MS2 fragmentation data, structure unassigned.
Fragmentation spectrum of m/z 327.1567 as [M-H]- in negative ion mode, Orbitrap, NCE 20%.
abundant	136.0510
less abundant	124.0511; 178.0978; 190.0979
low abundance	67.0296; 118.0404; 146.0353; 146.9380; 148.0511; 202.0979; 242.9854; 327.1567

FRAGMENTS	178.0978 C9H12N3O-, 136.0510 C6H6N3O-, 124.0511 C5H6N3O-
FORMULA	C16H20N6O2
SMILES	CNC(=O)c1ccn(C2CCCN(c3ccncc3C(N)=O)C2)n1
